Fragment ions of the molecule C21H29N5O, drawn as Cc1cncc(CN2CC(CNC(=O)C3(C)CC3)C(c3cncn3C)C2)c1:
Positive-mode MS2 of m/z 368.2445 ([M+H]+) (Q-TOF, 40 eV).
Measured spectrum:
77.039 6 C6H5+
79.055 6
83.050 28 C5H7O+
83.062 6 C4H7N2+
93.058 8 C6H7N+
94.066 4 C6H8N+
95.061 12 C5H7N2+
106.066 64 C7H8N+
108.081 100 C7H10N+
135.092 17 C8H11N2+
147.093 4 C9H11N2+
149.107 3 C9H13N2+
150.104 8 C8H12N3+
162.103 72 C9H12N3+
187.124 4 C12H15N2+
220.147 3 C12H18N3O+
234.161 27 C13H20N3O+
261.171 70 C14H21N4O+
368.245 12 C21H30N5O+
